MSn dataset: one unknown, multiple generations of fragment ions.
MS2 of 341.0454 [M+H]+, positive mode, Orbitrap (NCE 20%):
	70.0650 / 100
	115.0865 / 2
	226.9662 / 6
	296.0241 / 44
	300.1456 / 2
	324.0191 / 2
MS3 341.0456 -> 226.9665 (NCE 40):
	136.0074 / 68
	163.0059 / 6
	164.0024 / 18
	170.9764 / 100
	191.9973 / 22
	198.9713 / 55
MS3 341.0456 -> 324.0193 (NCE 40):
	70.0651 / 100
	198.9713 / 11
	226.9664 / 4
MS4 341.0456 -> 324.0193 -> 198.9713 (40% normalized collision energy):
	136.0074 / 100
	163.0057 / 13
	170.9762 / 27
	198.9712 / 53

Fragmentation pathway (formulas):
C15H15Cl2N2O3+ -(C5H10N2O)-> C10H5Cl2O2+
C15H15Cl2N2O3+ -(H3N)-> C15H12Cl2NO3+ -(C6H7NO2)-> C9H5Cl2O+
Q: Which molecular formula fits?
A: C15H14Cl2N2O3
Q: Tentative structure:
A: NC(=O)C1CCCN1C(=O)Cc1coc2c(Cl)c(Cl)ccc12
Q: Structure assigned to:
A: (2S)-1-[2-(6,7-dichloro-1-benzofuran-3-yl)acetyl]pyrrolidine-2-carboxamide
